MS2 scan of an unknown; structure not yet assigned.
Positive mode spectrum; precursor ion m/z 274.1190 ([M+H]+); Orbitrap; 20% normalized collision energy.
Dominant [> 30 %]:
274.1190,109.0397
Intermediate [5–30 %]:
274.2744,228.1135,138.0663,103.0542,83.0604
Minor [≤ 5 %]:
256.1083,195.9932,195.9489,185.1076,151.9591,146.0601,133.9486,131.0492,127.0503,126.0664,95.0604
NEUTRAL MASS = 273.1113
PRECURSOR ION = C14H16N3O3+
FRAGMENTS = 256.1083 C14H14N3O2+, 228.1135 C13H14N3O+, 138.0663 C6H8N3O+, 131.0492 C9H7O+, 109.0397 C5H5N2O+, 103.0542 C8H7+, 83.0604 C4H7N2+
NEUTRAL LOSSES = H2O (water) to 256.1083; CH2O2 (formic acid (or H2O + CO)) to 228.1135
FORMULA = C14H15N3O3
RDBE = 9
GROUPS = carboxylic acid; amide; benzene ring; pyrazole
SMILES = Cn1nccc1C(=O)NCC(C(=O)O)c1ccccc1
